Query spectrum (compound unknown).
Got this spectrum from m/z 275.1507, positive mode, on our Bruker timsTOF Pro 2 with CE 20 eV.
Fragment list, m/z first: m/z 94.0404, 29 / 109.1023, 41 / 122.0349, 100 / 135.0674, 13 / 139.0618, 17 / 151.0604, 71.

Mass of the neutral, [M+H-H2O]+ basis: 275.1507 + 17.0033 = 292.1540 Da
14 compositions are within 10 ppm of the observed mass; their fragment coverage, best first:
C14H20N4O3 +1.5 ppm, 100%
C8H21N8O2P +5.1 ppm, 100%
C12H19F3N4O +9.9 ppm, 100%
Parsimony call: C14H20N4O3 (+1.5 ppm, RDBE 7) beats C8H21N8O2P, which covers the fragments equally but needs more heteroatom kinds.
Fragment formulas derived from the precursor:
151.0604 C6H7N4O+, loss of C8H12O
139.0618 C5H7N4O+, loss of C9H12O
135.0674 C6H7N4+, loss of C8H12O2
122.0349 C5H4N3O+, loss of C9H15NO
109.1023 C8H13+, loss of C6H6N4O2
94.0404 C4H4N3+, loss of C10H15NO2
Substructures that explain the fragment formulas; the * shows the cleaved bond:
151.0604 *CNC(=O)c1nccnc1N
139.0618 *NC(=O)c1nccnc1N
122.0349 *C(=O)c1nccnc1N
109.1023 *CC(*)C1CCCCC1
It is 3-[(3-aminopyrazin-2-yl)formamido]-2-cyclohexylpropanoic acid, C14H20N4O3; SMILES string Nc1nccnc1C(=O)NCC(C(=O)O)C1CCCCC1.
